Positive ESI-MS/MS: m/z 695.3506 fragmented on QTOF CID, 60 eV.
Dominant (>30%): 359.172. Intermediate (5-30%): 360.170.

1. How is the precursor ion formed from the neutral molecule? [2M+Na]+
2. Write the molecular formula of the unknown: C16H24N4O4
